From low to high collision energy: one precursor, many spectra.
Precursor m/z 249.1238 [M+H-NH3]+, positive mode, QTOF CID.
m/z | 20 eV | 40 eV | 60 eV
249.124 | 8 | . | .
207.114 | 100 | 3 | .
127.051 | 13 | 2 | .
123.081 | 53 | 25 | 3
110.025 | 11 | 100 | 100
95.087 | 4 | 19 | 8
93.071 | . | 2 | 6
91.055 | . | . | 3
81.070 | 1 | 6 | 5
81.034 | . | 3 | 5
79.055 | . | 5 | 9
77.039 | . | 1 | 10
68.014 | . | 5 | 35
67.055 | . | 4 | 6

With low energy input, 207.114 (C11H15N2O2+) is the prominent product ion; with high energy input, 110.025 (C5H4NO2+) is.
{"fragments": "207.114 C11H15N2O2+; 127.051 C5H7N2O2+; 123.081 C8H11O+; 110.025 C5H4NO2+; 95.087 C7H11+; 77.039 C6H5+; 68.014 C3H2NO+", "formula": "C13H19N3O3", "smiles": "Cc1ocnc1C(=O)NC1(CC(N)=O)CCCCC1", "name": "N-[1-(carbamoylmethyl)cyclohexyl]-5-methyl-1,3-oxazole-4-carboxamide"}
